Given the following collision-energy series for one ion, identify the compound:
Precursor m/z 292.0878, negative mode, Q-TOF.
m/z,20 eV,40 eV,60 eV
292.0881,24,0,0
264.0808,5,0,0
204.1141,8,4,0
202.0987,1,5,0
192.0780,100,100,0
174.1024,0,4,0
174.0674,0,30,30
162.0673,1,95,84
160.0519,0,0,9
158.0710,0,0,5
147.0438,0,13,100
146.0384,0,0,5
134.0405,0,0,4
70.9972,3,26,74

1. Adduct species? [M-H]-
2. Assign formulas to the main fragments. 192.0780 C9H10N3O2-; 162.0673 C8H8N3O-
3. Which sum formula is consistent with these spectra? C12H15N5O2S
4. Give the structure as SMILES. C1CC(c2cc(NC(=O)c3snnc3C)n[nH]2)CCO1
